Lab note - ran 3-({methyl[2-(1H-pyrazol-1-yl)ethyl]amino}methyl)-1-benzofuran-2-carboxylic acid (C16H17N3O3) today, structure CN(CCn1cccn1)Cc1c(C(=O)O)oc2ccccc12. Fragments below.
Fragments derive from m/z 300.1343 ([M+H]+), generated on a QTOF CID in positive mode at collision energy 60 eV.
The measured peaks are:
INTENSE [> 30 %]: 91.055; 103.055; 147.045 | MODERATE [5–30 %]: 77.040; 119.050; 131.050; 175.040 | FAINT [≤ 5 %]: 89.040; 101.039; 102.047; 145.029; 173.024
